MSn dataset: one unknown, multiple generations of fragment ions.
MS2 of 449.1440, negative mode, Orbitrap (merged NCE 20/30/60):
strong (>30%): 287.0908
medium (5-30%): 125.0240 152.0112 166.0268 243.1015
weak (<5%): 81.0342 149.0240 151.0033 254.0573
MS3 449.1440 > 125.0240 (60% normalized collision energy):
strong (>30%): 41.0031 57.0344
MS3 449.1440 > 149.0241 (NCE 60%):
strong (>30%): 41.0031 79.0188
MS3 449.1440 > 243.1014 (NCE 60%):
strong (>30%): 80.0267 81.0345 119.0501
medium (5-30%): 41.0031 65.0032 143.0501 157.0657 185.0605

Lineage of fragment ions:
C22H25O10- -(C16H20O7)-> C6H5O3-
C22H25O10- -(C14H20O7)-> C8H5O3-
C22H25O10- -(C7H10O7)-> C15H15O3-
1. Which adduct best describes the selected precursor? [M-H]-
2. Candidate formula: C22H26O10
3. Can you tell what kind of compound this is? Phenylpropanoids and polyketides > Flavonoids > Flavonoid glycosides
4. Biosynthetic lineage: Shikimates and Phenylpropanoids / Flavonoids / Chalcones
5. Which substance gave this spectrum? Asebotin
6. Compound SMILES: COc1cc(O)c(C(=O)CCc2ccc(O)cc2)c(OC2OC(CO)C(O)C(O)C2O)c1
7. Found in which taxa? Pieris japonica, Pieris floribunda, Kalmia procumbens and others
